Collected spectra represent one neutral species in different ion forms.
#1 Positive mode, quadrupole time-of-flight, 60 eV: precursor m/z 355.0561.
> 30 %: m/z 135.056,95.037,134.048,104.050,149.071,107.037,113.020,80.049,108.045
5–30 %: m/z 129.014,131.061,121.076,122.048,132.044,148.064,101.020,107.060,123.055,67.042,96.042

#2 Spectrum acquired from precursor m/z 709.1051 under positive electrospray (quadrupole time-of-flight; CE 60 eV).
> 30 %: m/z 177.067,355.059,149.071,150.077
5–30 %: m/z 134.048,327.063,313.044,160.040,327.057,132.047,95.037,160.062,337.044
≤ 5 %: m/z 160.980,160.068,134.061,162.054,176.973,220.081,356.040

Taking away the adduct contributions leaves 354.0488 from 355.0561 as [M+H]+; 354.0489 from 709.1051 as [2M+H]+.
formula	C15H12F2N2O4S
fragments	from the [M+H]+ precursor, 149.071 C8H9N2O+, 135.056 C7H7N2O+, 113.020 C6H3F2+, 107.037 C6H5NO+, 104.050 C7H6N+
smiles	CC1Oc2ccc(NS(=O)(=O)c3ccc(F)cc3F)cc2NC1=O
